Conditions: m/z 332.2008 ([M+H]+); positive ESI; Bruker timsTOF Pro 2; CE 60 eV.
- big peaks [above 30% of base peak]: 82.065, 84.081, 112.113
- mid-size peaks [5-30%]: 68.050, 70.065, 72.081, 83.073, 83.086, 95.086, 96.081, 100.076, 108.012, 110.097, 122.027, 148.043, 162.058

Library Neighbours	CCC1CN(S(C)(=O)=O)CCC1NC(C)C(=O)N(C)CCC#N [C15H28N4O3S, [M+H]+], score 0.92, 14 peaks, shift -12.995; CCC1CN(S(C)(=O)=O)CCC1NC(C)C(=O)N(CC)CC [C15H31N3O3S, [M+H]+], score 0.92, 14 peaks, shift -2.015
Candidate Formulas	C15H29N3O3S (+1.7 ppm), C10H24F3N7O2 (-2.5 ppm), C12H27F2N3O5 (+5.0 ppm), C17H30ClNO3 (+6.3 ppm), C15H29F4NS (-6.5 ppm); 22 CHNOPSFCl formulas within 10 ppm
Formula	C15H29N3O3S
Precursor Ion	C15H30N3O3S+
Fragments	112.113 C7H14N+, 110.097 C7H12N+, 84.081 C5H10N+, 83.086 C6H11+, 83.073 C5H9N+, 82.065 C5H8N+, 70.065 C4H8N+, 68.050 C4H6N+
Groups	amide; secondary amine; sulfonamide; piperidine; pyrrolidine
Smiles	CCC1CN(S(C)(=O)=O)CCC1NC(C)C(=O)N1CCCC1
Name	2-[(3-ethyl-1-methanesulfonylpiperidin-4-yl)amino]-1-(pyrrolidin-1-yl)propan-1-one
